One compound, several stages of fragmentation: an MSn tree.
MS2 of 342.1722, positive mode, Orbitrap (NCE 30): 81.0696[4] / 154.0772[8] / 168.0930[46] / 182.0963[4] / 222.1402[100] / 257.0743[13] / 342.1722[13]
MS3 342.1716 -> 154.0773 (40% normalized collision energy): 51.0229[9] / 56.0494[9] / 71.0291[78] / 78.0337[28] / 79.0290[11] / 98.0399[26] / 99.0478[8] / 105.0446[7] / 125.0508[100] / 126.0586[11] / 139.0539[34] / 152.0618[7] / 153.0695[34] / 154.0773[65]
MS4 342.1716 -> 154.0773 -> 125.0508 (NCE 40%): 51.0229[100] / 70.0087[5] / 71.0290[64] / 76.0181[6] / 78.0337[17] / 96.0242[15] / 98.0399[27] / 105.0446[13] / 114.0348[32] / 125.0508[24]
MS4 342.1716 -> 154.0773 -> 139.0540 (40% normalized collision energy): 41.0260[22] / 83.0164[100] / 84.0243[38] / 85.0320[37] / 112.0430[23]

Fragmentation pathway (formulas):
C18H21FN5O+ -(C11H12N2O)-> C7H9FN3+ -(CH3N)-> C6H6FN2+
C18H21FN5O+ -(C11H12N2O)-> C7H9FN3+ -(CH3)-> C6H6FN3+
- Fragmented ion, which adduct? [M+H]+
- Molecular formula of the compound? C18H20FN5O
- Which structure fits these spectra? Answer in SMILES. CCc1ncnc(N2CCCC(COc3cc(C#N)ccn3)C2)c1F
